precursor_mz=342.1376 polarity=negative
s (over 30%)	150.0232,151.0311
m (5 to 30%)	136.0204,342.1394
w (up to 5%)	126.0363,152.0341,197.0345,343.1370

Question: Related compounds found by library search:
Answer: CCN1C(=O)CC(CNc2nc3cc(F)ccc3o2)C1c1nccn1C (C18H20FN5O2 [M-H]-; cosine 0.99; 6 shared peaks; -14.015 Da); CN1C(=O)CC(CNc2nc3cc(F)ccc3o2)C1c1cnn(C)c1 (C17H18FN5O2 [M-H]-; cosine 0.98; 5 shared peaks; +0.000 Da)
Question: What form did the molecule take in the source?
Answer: [M-H]-
Question: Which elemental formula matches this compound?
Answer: C17H18FN5O2
Question: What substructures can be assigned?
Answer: lactam; benzene ring; imidazole; aryl fluoride
Question: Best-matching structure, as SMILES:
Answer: CN1C(=O)CC(CNc2nc3cc(F)ccc3o2)C1c1nccn1C
Question: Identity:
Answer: (4S,5R)-4-{[(5-fluoro-1,3-benzoxazol-2-yl)amino]methyl}-1-methyl-5-(1-methyl-1H-imidazol-2-yl)pyrrolidin-2-one
Question: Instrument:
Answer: Bruker timsTOF Pro 2
Question: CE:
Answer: 40 eV
Question: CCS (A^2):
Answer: 181.0
